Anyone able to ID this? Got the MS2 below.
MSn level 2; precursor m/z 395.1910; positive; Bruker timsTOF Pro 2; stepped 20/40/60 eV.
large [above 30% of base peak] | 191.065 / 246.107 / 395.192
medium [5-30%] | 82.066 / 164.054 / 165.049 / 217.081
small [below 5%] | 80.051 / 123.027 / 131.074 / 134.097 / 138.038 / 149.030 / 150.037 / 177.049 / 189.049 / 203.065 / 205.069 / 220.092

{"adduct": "[M+H]+", "neutral_mass": "394.1827", "precursor_ion": "C22H27N4OS+", "fragments": "246.107 C13H16N3S+; 217.081 C12H13N2S+; 191.065 C10H11N2S+; 165.049 C8H9N2S+; 82.066 C5H8N+", "formula": "C22H26N4OS", "rdbe": "12", "groups": "amide; tertiary amine; aniline nitrogen; benzene ring; piperazine; thiazole", "smiles": "Cc1ccc2sc(N3CCN(CC(=O)Nc4c(C)cccc4C)CC3)nc2c1", "name": "N-(2,6-dimethylphenyl)-2-[4-(5-methyl-1,3-benzothiazol-2-yl)piperazin-1-yl]acetamide"}
